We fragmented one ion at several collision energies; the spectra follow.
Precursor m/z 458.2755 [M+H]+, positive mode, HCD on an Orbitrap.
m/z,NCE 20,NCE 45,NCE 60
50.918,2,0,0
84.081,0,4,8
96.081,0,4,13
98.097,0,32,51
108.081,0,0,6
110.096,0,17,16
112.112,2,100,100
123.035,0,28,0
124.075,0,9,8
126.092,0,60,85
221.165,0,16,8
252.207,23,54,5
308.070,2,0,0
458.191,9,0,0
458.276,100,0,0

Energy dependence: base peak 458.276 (C24H36N5O4+) at low CE -> 112.112 (C7H14N+) at high CE.
Q: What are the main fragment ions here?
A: 252.207 C14H26N3O+, 221.165 C13H21N2O+, 126.092 C7H12NO+, 112.112 C7H14N+, 110.096 C7H12N+, 98.097 C6H12N+, 96.081 C6H10N+
Q: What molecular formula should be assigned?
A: C24H35N5O4
Q: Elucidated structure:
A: CCN1CCCC1CNC(=O)C1CCN(Cc2nc(-c3ccc(OC)c(OC)c3)no2)CC1
